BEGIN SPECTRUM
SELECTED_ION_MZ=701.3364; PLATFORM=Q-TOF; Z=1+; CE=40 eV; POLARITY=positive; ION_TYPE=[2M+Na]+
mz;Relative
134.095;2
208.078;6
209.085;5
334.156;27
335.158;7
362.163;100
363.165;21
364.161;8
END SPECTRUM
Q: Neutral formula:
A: C15H25N5O2S
Q: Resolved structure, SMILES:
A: C1COCCC1n1nnnc1SCC(=O)N1CC(C)CC(C)C1
